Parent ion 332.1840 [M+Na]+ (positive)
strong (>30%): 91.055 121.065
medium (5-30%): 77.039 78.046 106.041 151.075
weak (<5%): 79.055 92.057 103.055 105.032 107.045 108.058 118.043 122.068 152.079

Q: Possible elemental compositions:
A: C10H27N7O2S (+0.3 ppm), C17H27NO4 (+2.5 ppm), C11H28N5O3P (+5.8 ppm), C10H24FN7O3 (+7.5 ppm), C17H28ClN3 (-7.8 ppm); 14 CHNOPSFCl formulas within 10 ppm
Q: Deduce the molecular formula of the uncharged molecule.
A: C17H27NO4
Q: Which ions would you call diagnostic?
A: 121.065 = methoxybenzyl, 91.055 = benzyl/tropylium, 77.039 = phenyl
Q: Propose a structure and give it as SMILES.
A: CCOCC(=O)N(Cc1ccc(OC)cc1OC)C(C)(C)C
Q: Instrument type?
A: Bruker timsTOF Pro 2
Q: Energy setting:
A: 60 eV
Q: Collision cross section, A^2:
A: 190.5
